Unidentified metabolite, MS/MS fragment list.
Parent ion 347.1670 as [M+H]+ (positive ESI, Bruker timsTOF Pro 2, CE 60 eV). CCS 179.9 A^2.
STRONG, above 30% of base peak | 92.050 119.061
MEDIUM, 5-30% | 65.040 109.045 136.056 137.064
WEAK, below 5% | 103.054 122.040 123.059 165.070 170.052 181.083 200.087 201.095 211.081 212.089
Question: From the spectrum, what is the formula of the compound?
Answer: C21H19FN4
Question: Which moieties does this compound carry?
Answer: secondary amine; benzene ring; pyridine; imidazole; aryl fluoride
Question: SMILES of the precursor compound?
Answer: Fc1ccc(C(Cn2cnc3ccccc32)NCc2ccncc2)cc1
